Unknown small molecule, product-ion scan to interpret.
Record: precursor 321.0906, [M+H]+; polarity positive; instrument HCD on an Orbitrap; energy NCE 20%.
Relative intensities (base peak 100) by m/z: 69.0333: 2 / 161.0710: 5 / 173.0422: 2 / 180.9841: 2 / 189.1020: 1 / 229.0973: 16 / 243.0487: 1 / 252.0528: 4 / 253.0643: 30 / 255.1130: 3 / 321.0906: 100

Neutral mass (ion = [M+H]+): 321.0906 - 1.0073 = 320.0833 Da.
Candidate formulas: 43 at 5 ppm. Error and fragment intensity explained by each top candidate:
C7H18ClFN6O3S -0.1 ppm, 90%
C15H16N2O4S +0.8 ppm, 90%
C14H14FN4O2P -1.6 ppm, 87%
C9H17N6O3PS +4.0 ppm, 84%
Parsimony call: C15H16N2O4S (+0.8 ppm, RDBE 9) beats C7H18ClFN6O3S, which covers the fragments equally but needs more heteroatom kinds.
Consistent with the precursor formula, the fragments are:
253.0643 C11H13N2O3S+, loss of C4H4O
229.0973 C13H13N2O2+, loss of C2H4O2S
161.0710 C9H9N2O+, loss of C6H8O3S
Fragment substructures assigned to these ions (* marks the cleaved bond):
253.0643 *C(=O)Nc1cc(N2CCCS2(=O)=O)ccc1C
229.0973 *CN(*)c1ccc(C)c(NC(=O)c2ccco2)c1
The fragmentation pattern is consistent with c1(NC(=O)c2ccco2)cc(N2CCCS2(=O)=O)ccc1C, formula C15H16N2O4S.
